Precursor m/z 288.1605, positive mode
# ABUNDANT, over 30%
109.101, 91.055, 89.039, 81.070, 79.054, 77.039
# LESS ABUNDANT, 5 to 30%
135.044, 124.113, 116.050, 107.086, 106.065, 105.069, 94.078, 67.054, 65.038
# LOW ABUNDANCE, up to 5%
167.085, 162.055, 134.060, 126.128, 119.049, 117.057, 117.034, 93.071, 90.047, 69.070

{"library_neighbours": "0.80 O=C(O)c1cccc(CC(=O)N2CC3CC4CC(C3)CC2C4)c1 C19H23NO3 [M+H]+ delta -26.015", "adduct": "[M+H]+", "candidate_formulas": "C14H22FNO4 (-0.2 ppm), C17H21NO3 (+3.8 ppm), C15H18FN5 (-4.9 ppm); 17 CHNOPSFCl formulas within 10 ppm", "formula": "C17H21NO3", "smiles": "O=C(Cc1cccc(C(=O)O)c1)NCC12CCC(CC1)C2", "instrument": "Bruker timsTOF Pro 2", "collision_energy": "60 eV", "ccs": "173.0"}
